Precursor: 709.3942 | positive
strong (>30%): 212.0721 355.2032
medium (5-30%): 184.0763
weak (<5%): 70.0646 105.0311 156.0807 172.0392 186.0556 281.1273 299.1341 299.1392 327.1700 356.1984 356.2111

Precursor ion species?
[2M+H]+
Provide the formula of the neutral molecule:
C21H26N2O3
What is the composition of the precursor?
C42H53N4O6+
Molecular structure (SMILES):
CC(C)COC1CCN(C(=O)c2nc(-c3ccccc3)oc2C2CC2)C1
Name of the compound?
5-cyclopropyl-4-[3-(2-methylpropoxy)pyrrolidine-1-carbonyl]-2-phenyl-1,3-oxazole
Instrument:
Bruker timsTOF Pro 2
Collision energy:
60 eV
Collision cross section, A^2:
273.2
